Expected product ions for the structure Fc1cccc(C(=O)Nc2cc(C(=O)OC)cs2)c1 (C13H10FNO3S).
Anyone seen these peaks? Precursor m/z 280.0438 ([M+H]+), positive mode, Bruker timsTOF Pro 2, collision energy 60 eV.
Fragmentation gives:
over 30%:
95.0292 [C6H4F+]
5 to 30%:
74.0151 [C6H2+] 75.0230 [C6H3+] 123.0242 [C7H4FO+]
up to 5%:
123.0353
CCS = 163.4
